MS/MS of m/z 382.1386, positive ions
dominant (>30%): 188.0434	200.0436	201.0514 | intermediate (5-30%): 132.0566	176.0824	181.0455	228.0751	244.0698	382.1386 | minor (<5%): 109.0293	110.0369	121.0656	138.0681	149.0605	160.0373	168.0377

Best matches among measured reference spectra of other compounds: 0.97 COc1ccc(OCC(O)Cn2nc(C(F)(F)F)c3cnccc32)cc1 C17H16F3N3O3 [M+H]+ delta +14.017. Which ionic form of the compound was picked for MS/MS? [M+H]+. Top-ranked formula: C18H18F3N3O3. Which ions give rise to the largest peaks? 244.0698 C10H9F3N3O+; 228.0751 C10H9F3N3+; 200.0436 C8H5F3N3+; 188.0434 C7H5F3N3+; 176.0824 C9H10N3O+. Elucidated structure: CCOc1ccc(OCC(O)Cn2nc(C(F)(F)F)c3cnccc32)cc1. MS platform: Bruker timsTOF Pro 2. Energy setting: 40 eV. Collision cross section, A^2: 190.2.
